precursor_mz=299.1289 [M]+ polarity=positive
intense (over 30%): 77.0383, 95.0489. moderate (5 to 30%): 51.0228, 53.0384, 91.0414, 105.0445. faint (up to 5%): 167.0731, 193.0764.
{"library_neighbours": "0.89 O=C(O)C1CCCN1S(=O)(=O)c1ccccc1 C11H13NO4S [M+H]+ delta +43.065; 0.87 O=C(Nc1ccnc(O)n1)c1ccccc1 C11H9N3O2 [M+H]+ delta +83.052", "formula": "C19H15N4+", "class": "Tetrazoles", "smiles": "c1ccc(-c2nn(-c3ccccc3)[n+](-c3ccccc3)n2)cc1", "name": "Triphenyltetrazolium", "instrument": "Orbitrap ID-X", "collision_energy": "60% (normalized)"}
